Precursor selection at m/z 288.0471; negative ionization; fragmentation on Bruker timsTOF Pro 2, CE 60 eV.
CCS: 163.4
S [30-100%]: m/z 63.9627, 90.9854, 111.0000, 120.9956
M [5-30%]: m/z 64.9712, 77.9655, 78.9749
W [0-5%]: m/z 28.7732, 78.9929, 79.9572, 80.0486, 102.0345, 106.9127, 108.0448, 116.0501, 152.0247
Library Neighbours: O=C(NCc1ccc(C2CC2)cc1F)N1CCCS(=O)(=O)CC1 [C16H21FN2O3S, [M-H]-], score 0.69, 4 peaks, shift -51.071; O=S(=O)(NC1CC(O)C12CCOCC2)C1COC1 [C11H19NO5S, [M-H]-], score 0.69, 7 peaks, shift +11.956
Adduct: [M-H]-
Formula: C12H16ClNO3S
Precursor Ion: C12H15ClNO3S-
Fragments: 120.9956 C3H5O3S-; 90.9854 C2H3O2S-; 63.9627 O2S-
Groups: sulfonamide; benzene ring; aryl chloride
Smiles: CC(C)(NS(=O)(=O)C1COC1)c1ccc(Cl)cc1
